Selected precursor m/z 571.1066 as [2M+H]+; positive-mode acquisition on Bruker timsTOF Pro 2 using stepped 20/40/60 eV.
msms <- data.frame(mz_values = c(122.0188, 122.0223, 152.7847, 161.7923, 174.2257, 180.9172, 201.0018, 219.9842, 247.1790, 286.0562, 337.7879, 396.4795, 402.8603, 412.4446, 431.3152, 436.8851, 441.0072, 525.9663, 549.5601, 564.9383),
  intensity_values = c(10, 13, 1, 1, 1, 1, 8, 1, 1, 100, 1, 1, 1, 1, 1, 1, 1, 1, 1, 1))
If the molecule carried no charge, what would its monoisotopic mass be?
285.0493
Predicted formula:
C12H15NO3S2
Top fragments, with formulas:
286.0562 C12H16NO3S2+, 122.0188 C7H6S+
Rings/DBs:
6
Elucidated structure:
C=CCNC(=O)CSc1ccc(S(C)(=O)=O)cc1
